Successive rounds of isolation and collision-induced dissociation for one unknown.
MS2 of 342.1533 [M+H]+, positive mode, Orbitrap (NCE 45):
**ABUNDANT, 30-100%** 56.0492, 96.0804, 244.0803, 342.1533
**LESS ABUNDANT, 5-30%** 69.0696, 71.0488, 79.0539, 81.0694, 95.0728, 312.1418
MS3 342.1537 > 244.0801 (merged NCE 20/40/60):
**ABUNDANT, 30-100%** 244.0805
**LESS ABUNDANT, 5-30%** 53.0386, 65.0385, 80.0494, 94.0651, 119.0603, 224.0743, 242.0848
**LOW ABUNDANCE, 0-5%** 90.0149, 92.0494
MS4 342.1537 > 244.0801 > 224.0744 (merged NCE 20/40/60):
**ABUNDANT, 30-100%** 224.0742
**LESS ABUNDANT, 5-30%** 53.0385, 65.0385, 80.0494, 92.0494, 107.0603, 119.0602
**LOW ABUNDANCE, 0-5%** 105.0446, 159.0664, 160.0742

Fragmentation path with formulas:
C15H19F3N5O+ -(C6H10O)-> C9H9F3N5+ -(FH)-> C9H8F2N5+
Q: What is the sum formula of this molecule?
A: C15H18F3N5O
Q: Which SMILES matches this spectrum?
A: O1CCC12CCN(c1nn3c(C(F)(F)F)nnc3c(C)c1C)CC2
